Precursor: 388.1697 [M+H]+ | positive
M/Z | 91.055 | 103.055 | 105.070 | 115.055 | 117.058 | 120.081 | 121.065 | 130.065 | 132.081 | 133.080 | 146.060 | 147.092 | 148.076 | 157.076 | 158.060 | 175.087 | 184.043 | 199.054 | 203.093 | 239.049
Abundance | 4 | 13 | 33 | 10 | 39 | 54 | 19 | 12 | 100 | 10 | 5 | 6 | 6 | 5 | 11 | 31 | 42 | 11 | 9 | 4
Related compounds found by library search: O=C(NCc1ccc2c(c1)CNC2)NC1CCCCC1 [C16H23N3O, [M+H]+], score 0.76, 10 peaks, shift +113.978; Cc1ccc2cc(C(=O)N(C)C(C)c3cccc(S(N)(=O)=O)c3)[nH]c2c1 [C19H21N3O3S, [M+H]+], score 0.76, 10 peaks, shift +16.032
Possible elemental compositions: C14H24F3N3O6 (+1.8 ppm), C20H25N3O3S (+2.0 ppm), C11H26ClN7O6 (-2.3 ppm), C16H25N3O8 (-4.5 ppm), C14H30ClN3O5S (+7.6 ppm); 94 CHNOPSFCl formulas within 10 ppm
Composition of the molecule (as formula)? C20H25N3O3S
Moieties: sulfonamide, urea, benzene ring
Candidate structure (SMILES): Cc1cc(S(N)(=O)=O)ccc1CNC(=O)N1CC(C)(C)C1c1ccccc1
MS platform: Bruker timsTOF Pro 2
CE: 40 eV
CCS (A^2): 196.1
